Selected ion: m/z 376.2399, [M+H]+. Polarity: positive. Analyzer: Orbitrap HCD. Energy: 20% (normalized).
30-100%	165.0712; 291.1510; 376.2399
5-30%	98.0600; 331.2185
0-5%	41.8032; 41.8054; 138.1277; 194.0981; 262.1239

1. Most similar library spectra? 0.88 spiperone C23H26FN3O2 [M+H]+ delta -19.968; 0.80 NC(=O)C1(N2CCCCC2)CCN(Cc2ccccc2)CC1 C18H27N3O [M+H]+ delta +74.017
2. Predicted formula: C21H30FN3O2
3. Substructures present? amide, ketone, tertiary amine, benzene ring, piperidine, aryl fluoride
4. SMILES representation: NC(=O)C1(N2CCCCC2)CCN(CCCC(=O)c2ccc(F)cc2)CC1
5. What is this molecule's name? Pipamperone
